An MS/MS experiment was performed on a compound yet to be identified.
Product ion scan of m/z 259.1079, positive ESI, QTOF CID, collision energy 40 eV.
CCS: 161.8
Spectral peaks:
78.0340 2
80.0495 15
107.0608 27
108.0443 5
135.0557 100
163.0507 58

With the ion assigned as [M+H-H2O]+, the free molecule has mass 259.1079 + 17.0033 = 276.1112.
Even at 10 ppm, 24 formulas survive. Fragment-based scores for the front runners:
C14H16N2O4 +0.7 ppm, 100%
C11H17FN2O5 -3.5 ppm, 72%
C9H17ClN6O2 +3.8 ppm, 100%
C8H17N6O3P +4.4 ppm, 100%
C12H15F3N2O2 +9.5 ppm, 72%
Rather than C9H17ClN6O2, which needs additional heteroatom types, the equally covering C14H16N2O4 is selected (+0.7 ppm, RDBE 8).
Peak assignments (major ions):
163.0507 C8H7N2O2+, loss of C6H8O
135.0557 C7H7N2O+, loss of C7H8O2
108.0443 C6H6NO+, loss of C8H9NO2
107.0608 C6H7N2+, loss of C8H8O3
80.0495 C5H6N+, loss of C9H9NO3
Here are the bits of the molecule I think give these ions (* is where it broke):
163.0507 *Nc1ccc2c(c1)OCC(=O)N2
108.0443 *NC(=O)CC(*)(C)C=C
Result: 3-hydroxy-3-methyl-N-(3-oxo-3,4-dihydro-2H-1,4-benzoxazin-7-yl)pent-4-enamide | C14H16N2O4 | C=CC(C)(O)CC(=O)Nc1ccc2c(c1)OCC(=O)N2
